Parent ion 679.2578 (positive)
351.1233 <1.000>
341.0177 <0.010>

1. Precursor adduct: [2M+Na]+
2. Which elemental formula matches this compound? C17H17FN4O2
3. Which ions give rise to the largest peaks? 351.1233 C17H17FN4NaO2+
4. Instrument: Bruker timsTOF Pro 2
5. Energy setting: 20/40/60 eV combined
6. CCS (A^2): 241.6
